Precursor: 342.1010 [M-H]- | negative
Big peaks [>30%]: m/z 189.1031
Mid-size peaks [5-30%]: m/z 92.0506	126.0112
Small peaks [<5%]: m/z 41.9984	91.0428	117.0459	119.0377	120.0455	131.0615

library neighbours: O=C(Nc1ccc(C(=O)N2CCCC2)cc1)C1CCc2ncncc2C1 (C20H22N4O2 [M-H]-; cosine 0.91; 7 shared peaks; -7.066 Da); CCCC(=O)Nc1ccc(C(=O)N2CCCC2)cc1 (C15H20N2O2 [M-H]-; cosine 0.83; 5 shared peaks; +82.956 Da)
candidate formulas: C10H22ClN5O4S (+0.5 ppm), C18H18ClN3O2 (-1.4 ppm), C10H15FN9O2P (+3.6 ppm), C12H23Cl2N3O4 (+5.0 ppm); 32 CHNOPSFCl formulas within 5 ppm
formula: C18H18ClN3O2
fragments: 189.1031 C11H13N2O-; 126.0112 C6H5ClN-; 117.0459 C7H5N2-; 92.0506 C6H6N-; 91.0428 C6H5N-
smiles: O=C(Nc1ccc(C(=O)N2CCCC2)cc1)Nc1cccc(Cl)c1
name: N-(3-chlorophenyl)-N'-[4-(1-pyrrolidinylcarbonyl)phenyl]urea
instrument: Orbitrap ID-X, MSn scans merged into one pseudo-MS2
collision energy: merged NCE 15/20/40/60
